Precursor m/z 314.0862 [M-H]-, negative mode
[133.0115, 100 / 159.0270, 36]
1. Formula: C17H17NO3S
2. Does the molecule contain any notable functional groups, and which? carboxylic acid; amide; benzene ring; pyrrolidine; thiophene
3. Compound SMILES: CC1(C(=O)O)CCN(C(=O)c2sccc2-c2ccccc2)C1
4. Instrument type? Bruker timsTOF Pro 2
5. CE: 60 eV
6. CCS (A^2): 184.8
